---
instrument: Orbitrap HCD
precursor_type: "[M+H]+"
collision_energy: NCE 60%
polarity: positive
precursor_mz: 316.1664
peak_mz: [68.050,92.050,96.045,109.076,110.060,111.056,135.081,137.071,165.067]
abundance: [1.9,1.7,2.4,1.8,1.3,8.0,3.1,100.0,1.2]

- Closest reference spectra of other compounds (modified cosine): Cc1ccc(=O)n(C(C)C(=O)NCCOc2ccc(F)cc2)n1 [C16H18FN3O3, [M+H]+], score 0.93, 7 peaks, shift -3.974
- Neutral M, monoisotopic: 315.1583
- Candidate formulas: C12H24F3N3OS (-0.3 ppm), C14H22FN3O4 (-1.0 ppm), C17H21N3O3 (+2.6 ppm), C11H23F2N3O5 (-4.6 ppm), C8H26N7O2PS (-4.8 ppm); 16 CHNOPSFCl formulas within 5 ppm
- Neutral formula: C17H21N3O3
- Which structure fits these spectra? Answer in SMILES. O=C(NCCc1ccccc1OC)C(C)n1nc(C)ccc1=O
